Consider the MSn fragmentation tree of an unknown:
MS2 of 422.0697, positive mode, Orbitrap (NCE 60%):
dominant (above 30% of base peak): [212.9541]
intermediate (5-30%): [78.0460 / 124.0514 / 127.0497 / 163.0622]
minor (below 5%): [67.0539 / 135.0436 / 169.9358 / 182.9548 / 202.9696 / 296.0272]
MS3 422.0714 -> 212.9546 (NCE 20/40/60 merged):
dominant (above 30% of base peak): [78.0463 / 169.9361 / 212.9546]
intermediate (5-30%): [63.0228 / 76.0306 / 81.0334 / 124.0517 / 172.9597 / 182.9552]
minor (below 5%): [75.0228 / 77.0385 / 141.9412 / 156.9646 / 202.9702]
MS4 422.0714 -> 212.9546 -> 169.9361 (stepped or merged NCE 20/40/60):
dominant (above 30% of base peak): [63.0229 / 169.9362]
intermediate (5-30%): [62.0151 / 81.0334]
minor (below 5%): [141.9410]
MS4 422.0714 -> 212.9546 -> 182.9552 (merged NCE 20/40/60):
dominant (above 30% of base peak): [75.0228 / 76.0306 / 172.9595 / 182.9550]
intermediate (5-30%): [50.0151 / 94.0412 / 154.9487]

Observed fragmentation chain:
C18H21BrN3O4+ -(C10H15N3O2)-> C8H6BrO2+ -(C2H3O)-> C6H3BrO+
ADDUCT	[M+H]+
FORMULA	C18H20BrN3O4
SMILES	COc1cnc(OC2CCN(C(=O)c3cc(OC)ccc3Br)CC2)nc1
